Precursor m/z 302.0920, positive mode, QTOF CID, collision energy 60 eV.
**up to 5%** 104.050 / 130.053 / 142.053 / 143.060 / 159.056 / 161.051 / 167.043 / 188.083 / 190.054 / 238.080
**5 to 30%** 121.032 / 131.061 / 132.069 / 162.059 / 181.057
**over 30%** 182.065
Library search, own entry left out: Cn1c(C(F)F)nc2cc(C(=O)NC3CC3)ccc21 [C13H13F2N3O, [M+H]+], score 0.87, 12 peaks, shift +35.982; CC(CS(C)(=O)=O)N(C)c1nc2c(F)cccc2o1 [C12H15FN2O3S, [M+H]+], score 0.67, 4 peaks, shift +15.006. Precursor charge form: [M+H]+. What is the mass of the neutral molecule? 301.0838. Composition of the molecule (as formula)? C13H11F4N3O. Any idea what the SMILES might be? Cn1c(C(F)F)nc2cc(C(=O)N3CC(F)(F)C3)ccc21.
